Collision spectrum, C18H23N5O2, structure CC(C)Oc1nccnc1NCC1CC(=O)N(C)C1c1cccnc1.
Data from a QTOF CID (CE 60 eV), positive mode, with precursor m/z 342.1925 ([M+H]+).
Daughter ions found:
big peaks, over 30%: 97.0402 [C4H5N2O+] / 118.0660 [C8H8N+] / 124.0516 [C5H6N3O+] / 130.0658 [C9H8N+] | mid-size peaks, 5 to 30%: 69.0453 [C3H5N2+] / 79.0297 [C4H3N2+] / 92.0504 [C6H6N+] / 117.0581 [C8H7N+] / 120.0807 [C8H10N+] / 121.0768 [C7H9N2+] / 146.0621 [C9H8NO+] / 177.1032 [C10H13N2O+]
Collision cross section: 186.1
